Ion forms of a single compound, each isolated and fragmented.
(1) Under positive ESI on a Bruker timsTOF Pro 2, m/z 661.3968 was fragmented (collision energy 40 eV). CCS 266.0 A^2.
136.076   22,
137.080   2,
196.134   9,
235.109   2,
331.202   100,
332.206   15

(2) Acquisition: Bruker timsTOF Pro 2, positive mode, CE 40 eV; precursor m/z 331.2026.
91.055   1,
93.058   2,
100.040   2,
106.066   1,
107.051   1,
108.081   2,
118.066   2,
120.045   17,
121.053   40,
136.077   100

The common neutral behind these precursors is 330.1948 from 661.3968 as [2M+H]+; 330.1953 from 331.2026 as [M+H]+.
Empirical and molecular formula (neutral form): C19H26N2O3
Which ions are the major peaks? from the [M+H]+ precursor, 136.077 C8H10NO+, 121.053 C7H7NO+, 120.045 C7H6NO+
Identity: 1-(2-methoxyphenyl)-N-(4-methylcyclohexyl)-5-oxopyrrolidine-3-carboxamide
Proposed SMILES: COc1ccccc1N1CC(C(=O)NC2CCC(C)CC2)CC1=O
